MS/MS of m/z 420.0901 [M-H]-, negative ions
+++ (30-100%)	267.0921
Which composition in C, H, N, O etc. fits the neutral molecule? C18H20ClN5O3S
The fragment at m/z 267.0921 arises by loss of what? C7H4ClNO
Compound: 1-[2-(2-{[(4-CHLOROPHENYL)CARBAMOYL]AMINO}-1,3-THIAZOL-4-YL)ACETYL]PIPERIDINE-4-CARBOXAMIDE
Structure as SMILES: NC(=O)C1CCN(C(=O)Cc2csc(NC(=O)Nc3ccc(Cl)cc3)n2)CC1
Which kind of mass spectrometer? Orbitrap ID-X
Collision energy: 20% (normalized)
